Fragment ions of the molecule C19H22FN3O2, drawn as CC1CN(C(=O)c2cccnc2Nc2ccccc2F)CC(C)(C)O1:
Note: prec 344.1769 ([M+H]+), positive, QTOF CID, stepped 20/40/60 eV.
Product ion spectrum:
344.179:54 "C19H23FN3O2+" / 215.063:100 "C12H8FN2O+" / 195.056:5 / 187.067:3 "C11H8FN2+" / 186.060:3 "C11H7FN2+" / 167.061:12 / 140.050:7 / 130.123:2 "C7H16NO+"
